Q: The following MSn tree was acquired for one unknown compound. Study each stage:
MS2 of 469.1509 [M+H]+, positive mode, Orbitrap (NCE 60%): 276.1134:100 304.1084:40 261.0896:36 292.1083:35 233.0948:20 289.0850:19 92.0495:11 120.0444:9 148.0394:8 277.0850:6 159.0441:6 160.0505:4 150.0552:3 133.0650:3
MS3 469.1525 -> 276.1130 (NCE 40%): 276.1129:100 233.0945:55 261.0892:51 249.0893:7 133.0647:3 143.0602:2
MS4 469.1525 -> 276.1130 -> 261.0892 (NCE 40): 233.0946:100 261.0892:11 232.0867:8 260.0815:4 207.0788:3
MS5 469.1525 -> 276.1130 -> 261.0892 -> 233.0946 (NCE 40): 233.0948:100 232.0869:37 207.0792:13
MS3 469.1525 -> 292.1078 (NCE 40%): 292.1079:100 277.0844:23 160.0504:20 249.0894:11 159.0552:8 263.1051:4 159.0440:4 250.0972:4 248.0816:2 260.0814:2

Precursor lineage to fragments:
C26H21N4O5+ -(C9H7NO4)-> C17H14N3O+ -(CH3)-> C16H11N3O+ -(CO)-> C15H11N3+
C26H21N4O5+ -(C9H7NO3)-> C17H14N3O2+
formula	C26H20N4O5
class	Organoheterocyclic compounds > Diazines > Pyrimidines and pyrimidine derivatives
smiles	COc1ccc(-c2cc(=O)n3c4ccccc4n(CC(=O)Nc4ccc5c(c4)OCO5)c3n2)cc1
